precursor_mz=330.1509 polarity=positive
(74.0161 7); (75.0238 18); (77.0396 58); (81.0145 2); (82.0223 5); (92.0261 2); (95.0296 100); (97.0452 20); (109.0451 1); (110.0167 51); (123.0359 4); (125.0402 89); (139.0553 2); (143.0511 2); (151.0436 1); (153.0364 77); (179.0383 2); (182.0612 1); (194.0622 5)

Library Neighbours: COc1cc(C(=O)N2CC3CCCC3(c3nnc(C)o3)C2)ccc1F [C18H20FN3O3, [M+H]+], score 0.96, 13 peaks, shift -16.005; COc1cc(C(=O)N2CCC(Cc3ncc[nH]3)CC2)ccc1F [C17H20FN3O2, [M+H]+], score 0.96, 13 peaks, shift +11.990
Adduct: [M+H]+
Neutral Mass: 329.1427
Formula: C19H20FNO3
Fragments: 153.0364 C8H6FO2+, 125.0402 C7H6FO+, 110.0167 C6H3FO+, 97.0452 C6H6F+, 95.0296 C6H4F+
Groups: amide, methoxy, benzene ring, piperidine, aryl fluoride
Smiles: N1(C(=O)c2ccc(F)c(OC)c2)CCC(Oc2ccccc2)CC1
Name: 1-(4-fluoro-3-methoxybenzoyl)-4-phenoxypiperidine
Instrument: Bruker timsTOF Pro 2
Collision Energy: 60 eV
Ccs: 181.1
